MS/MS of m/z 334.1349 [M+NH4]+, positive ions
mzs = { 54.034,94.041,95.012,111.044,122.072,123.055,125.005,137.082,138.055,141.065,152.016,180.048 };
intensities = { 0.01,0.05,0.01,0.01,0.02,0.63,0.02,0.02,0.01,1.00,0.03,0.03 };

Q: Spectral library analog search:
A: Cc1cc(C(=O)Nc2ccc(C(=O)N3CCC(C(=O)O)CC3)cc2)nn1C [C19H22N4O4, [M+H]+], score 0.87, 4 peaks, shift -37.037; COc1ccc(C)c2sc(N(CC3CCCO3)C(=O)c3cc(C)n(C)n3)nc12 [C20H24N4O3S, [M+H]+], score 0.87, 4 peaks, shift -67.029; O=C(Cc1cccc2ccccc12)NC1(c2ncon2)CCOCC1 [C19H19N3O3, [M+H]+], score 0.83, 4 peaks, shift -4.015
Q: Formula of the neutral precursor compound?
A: C14H21ClN2O2S
Q: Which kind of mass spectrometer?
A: Orbitrap ID-X
Q: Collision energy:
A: 60% (normalized)
